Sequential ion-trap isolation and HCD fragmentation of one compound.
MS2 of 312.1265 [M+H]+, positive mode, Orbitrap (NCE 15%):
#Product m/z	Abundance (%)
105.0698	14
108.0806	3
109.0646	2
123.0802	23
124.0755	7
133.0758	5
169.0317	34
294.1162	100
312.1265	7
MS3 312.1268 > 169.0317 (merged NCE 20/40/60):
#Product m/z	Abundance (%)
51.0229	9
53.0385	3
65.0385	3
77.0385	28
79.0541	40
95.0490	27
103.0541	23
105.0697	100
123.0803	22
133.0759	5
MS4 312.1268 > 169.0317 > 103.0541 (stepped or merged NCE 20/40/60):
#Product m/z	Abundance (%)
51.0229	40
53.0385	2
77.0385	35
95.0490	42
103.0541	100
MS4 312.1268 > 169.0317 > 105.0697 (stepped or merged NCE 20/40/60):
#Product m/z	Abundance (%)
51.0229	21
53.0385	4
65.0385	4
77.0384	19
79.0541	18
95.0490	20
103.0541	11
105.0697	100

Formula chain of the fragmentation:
C15H22NO4S+ -(C7H13NO2)-> C8H9O2S+ -(H2O2S)-> C8H7+
C15H22NO4S+ -(C7H13NO2)-> C8H9O2S+ -(O2S)-> C8H9+
Formula: C15H21NO4S
Smiles: Cc1ccc(C)c(S(=O)(=O)N2CCCC2CCC(=O)O)c1
